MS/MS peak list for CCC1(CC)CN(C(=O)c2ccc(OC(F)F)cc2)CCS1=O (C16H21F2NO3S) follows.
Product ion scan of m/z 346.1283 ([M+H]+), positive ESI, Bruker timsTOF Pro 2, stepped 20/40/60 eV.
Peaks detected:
• 93.0336  63
• 121.0288  603
• 158.1003  200
• 171.0258  1000
• 270.1303  129
• 346.1284  472
CCS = 175.7
